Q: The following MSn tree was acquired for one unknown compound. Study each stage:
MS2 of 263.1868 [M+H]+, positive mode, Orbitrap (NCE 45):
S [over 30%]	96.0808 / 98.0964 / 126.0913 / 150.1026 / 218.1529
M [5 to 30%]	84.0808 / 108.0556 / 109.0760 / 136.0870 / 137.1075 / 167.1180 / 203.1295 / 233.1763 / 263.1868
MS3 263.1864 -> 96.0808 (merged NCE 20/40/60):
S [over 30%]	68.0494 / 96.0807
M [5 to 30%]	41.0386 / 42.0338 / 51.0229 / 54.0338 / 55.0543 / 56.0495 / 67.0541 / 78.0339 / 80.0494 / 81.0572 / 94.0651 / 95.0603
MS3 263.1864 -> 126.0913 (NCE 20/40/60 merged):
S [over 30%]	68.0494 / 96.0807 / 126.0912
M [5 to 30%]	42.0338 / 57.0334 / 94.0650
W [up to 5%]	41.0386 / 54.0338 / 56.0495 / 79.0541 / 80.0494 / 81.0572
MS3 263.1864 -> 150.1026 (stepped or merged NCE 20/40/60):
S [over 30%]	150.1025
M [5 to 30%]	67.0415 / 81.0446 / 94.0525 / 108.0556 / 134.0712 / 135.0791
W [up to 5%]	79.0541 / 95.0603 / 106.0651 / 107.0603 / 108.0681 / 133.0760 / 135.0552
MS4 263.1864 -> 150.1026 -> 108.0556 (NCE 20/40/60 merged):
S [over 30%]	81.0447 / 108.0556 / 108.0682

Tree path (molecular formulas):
C14H23N4O+ -(C8H13N3O)-> C6H10N+
C14H23N4O+ -(C7H11N3)-> C7H12NO+
C14H23N4O+ -(C6H11NO)-> C8H12N3+ -(C3H6)-> C5H6N3+
So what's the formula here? C14H22N4O
Best-matching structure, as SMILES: CC1CN(C2COC2)CC(C)N1c1ccc(N)nc1
